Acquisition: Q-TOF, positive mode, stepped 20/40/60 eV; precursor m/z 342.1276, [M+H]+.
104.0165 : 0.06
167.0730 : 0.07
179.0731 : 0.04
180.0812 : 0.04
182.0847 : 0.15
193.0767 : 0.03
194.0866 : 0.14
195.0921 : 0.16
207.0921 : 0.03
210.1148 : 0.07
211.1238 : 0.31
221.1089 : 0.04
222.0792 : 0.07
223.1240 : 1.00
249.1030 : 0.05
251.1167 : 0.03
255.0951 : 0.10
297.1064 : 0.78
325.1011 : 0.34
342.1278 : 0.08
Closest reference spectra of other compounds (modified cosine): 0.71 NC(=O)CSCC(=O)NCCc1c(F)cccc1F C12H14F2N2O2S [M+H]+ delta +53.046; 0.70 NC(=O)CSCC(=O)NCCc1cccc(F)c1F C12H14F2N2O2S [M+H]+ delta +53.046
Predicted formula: C18H19N3O2S
What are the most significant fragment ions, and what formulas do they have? 325.1011 C18H17N2O2S+, 297.1064 C17H17N2OS+, 223.1240 C15H15N2+, 211.1238 C14H15N2+, 195.0921 C13H11N2+
Resolved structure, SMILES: CCn1c2ccccc2c2cc(NC(=O)CSCC(N)=O)ccc21
Name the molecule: 2-({[(9-ethyl-9H-carbazol-3-yl)carbamoyl]methyl}sulfanyl)acetamide
